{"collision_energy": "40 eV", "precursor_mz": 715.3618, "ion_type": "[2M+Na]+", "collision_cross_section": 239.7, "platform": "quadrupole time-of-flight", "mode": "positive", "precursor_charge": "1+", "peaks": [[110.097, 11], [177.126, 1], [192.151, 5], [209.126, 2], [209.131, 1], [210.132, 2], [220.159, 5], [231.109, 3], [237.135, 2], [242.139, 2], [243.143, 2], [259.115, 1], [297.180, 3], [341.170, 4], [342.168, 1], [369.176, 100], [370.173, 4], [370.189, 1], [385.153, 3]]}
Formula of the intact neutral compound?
C15H22N8O2
Please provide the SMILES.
COC(=O)c1cn(C2CCCN(C(C)c3nnnn3C3CC3)C2)nn1
